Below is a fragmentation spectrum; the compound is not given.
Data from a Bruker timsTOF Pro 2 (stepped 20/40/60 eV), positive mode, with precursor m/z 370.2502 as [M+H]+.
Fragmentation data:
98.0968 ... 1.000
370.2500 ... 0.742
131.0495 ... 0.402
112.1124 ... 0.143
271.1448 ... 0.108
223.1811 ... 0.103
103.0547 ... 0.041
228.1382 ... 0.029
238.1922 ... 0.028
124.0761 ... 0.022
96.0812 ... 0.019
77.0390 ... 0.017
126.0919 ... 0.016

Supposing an [M+H]+ ion, M works out to 370.2502 - 1.0073 = 369.2429 Da.
At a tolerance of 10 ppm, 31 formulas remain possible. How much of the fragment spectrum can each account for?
C22H31N3O2 +3.5 ppm, 99%
C12H29F2N9O2 +4.6 ppm, 75%
C15H28FN9O +7.7 ppm, 93%
C22H31N3O2 is favoured by the fragmentation data (+3.5 ppm; RDBE 9).
Assign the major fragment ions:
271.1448 C16H19N2O2+, loss of C6H13N
223.1811 C13H23N2O+, loss of C9H9NO
131.0495 C9H7O+, loss of C13H25N3O
112.1124 C7H14N+, loss of C15H18N2O2
103.0547 C8H7+, loss of C14H25N3O2
98.0968 C6H12N+, loss of C16H20N2O2
Portions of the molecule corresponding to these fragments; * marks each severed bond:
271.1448 *CC1CCN(C(=O)NCc2coc3ccccc23)CC1
223.1811 *C(=O)N1CCC(CN2CCCCCC2)CC1
131.0495 *Cc1coc2ccccc12
112.1124 *CN1CCCCCC1
The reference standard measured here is 4-[(azepan-1-yl)methyl]-N-[(1-benzofuran-3-yl)methyl]piperidine-1-carboxamide, C22H31N3O2, O=C(NCc1coc2ccccc12)N1CCC(CN2CCCCCC2)CC1.
